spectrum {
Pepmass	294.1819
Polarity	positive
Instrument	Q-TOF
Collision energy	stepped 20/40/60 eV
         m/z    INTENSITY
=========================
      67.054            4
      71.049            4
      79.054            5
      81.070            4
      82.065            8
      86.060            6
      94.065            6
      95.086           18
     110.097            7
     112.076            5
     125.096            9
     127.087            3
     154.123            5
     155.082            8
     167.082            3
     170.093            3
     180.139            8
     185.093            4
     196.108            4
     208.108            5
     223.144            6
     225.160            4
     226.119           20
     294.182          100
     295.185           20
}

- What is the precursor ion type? [M+H]+
- Neutral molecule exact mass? 293.1739
- Parent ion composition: C15H24N3O3+
- Neutral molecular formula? C15H23N3O3
- Write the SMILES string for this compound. Cc1noc(COC2CN(C3CCOC4(CCC4)C3)C2)n1
